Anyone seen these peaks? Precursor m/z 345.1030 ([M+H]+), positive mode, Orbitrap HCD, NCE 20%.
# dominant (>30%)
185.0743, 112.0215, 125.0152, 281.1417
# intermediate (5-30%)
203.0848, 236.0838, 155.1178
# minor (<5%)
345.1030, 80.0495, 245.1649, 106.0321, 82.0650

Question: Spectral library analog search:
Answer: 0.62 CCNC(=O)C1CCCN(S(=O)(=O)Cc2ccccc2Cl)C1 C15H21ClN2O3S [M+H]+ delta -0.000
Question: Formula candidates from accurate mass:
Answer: C15H21ClN2O3S (-1.2 ppm), C12H19ClF2N2O5 (+1.9 ppm), C13H15ClF2N6O (-1.9 ppm), C11H22FN2O5PS (-4.0 ppm), C9H16F3N6O3P (-4.8 ppm); 47 CHNOPSFCl formulas within 5 ppm
Question: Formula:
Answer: C15H21ClN2O3S
Question: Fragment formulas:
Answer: 203.0848 C8H15N2O2S+; 185.0743 C8H13N2OS+; 155.1178 C8H15N2O+; 125.0152 C7H6Cl+; 112.0215 C5H6NS+
Question: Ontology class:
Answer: Organoheterocyclic compounds > Piperidines > Piperidinecarboxylic acids and derivatives
Question: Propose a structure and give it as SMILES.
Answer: CN(C)C(=O)C1CCN(S(=O)(=O)Cc2ccc(Cl)cc2)CC1
